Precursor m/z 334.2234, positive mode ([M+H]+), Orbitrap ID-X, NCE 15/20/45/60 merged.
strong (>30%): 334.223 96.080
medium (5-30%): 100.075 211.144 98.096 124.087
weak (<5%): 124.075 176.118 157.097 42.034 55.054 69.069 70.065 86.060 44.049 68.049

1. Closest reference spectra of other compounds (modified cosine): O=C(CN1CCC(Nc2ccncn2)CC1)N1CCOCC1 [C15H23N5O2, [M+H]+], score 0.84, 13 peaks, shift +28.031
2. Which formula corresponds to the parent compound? C17H27N5O2
3. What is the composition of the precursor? C17H28N5O2+
4. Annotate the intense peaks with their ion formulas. 211.144 C11H19N2O2+, 100.075 C5H10NO+, 96.080 C6H10N+
5. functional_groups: amide; tertiary amine; piperidine; morpholine; pyrimidine
6. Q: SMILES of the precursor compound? Cc1cc(N(C)C2CCN(CC(=O)N3CCOCC3)CC2)ncn1
